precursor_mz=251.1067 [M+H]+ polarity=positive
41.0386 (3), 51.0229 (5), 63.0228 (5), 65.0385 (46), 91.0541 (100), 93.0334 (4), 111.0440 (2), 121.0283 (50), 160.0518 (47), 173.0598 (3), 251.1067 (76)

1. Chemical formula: C17H14O2
2. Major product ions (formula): 173.0598 C11H9O2+; 160.0518 C10H8O2+; 91.0541 C7H7+
3. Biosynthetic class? Polyketides > Chromanes > Chromones
4. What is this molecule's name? 2-(2-Phenylethyl)chromone
5. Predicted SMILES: O=c1cc(CCc2ccccc2)oc2ccccc12
6. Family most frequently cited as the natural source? Thymelaeaceae
7. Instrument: Orbitrap ID-X, MSn scans merged into one pseudo-MS2
8. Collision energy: merged NCE 20/40/45/60
